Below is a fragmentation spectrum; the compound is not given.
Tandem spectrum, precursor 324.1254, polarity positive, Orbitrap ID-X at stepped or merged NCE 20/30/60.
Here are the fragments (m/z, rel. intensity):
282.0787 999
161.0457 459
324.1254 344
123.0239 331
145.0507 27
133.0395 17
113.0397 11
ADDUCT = [M+H]+
FORMULA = C17H14FN5O
SMILES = c1(-c2ccc(F)cc2)nc(-c2ccc3nnn(C(C)C)c3c2)no1
NAME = 6-[5-(4-FLUOROPHENYL)-1,2,4-OXADIAZOL-3-YL]-1-(PROPAN-2-YL)-1H-1,2,3-BENZOTRIAZOLE
